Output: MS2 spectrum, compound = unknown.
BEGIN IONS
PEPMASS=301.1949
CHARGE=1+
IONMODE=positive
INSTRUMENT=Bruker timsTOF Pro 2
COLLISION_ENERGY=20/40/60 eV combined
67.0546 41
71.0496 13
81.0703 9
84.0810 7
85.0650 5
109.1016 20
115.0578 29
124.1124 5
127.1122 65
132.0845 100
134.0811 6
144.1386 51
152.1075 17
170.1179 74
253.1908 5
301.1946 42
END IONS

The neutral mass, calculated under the [M+H]+ assumption, is 301.1949 - 1.0073 = 300.1876 Da.
10 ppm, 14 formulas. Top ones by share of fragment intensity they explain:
C15H28N2O2S +1.6 ppm, 97%
C8H25FN8OS +6.7 ppm, 65%
C15H25FN2O3 +9.0 ppm, 70%
Under C15H28N2O2S, m/z 132.0845 reads as C6H14NS+; under C15H25FN2O3 it has no valid formula.
Since C15H28N2O2S explains more fragment intensity than any rival, it was chosen (+1.6 ppm, RDBE 3).
Taking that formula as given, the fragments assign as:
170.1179 C9H16NO2+, loss of C6H13NS
144.1386 C8H18NO+, loss of C7H11NOS
132.0845 C6H14NS+, loss of C9H15NO2
127.1122 C8H15O+, loss of C7H14N2OS
67.0546 C5H7+, loss of C10H22N2O2S
Likely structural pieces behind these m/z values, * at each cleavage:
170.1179 *C(=O)NCCCC1CCCCO1
144.1386 *NCCCC1CCCCO1
132.0845 *NC1CCC(SC)C1
127.1122 *CCCC1CCCCO1
Final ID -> CSC1CCC(NC(=O)NCCCC2CCCCO2)C1 | C15H28N2O2S
